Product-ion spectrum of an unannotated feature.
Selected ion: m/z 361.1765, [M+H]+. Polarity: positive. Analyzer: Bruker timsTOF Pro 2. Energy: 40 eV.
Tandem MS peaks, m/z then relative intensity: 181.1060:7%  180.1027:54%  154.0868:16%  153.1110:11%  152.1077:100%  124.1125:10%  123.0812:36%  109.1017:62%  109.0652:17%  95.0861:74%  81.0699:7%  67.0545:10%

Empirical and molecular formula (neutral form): C19H24N2O5
Report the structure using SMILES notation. COc1cc(NC(=O)CN2C(=O)CC3(CCCCC3)C2=O)cc(OC)c1
